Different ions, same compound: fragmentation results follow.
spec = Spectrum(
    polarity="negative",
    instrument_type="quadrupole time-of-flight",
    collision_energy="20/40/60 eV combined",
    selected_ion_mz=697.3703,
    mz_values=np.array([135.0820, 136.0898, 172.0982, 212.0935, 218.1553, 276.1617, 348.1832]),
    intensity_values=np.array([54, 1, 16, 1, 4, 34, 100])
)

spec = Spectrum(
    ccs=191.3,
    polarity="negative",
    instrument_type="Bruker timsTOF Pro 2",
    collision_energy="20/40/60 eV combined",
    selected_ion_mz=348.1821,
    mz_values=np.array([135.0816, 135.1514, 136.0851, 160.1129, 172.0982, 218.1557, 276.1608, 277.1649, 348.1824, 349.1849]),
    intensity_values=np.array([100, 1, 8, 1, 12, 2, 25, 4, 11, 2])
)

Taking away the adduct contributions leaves 349.1888 from 697.3703 as [2M-H]-, 349.1894 from 348.1821 as [M-H]-.
Formula	C19H27NO5
Fragments	from the [2M-H]- precursor, 348.1832 C19H26NO5-, 276.1617 C16H22NO3-, 218.1553 C14H20NO-, 172.0982 C8H14NO3-, 135.0820 C9H11O-
Smiles	Cc1cc(C)c(OCC(=O)N(CCC(=O)O)C2CCOCC2)c(C)c1
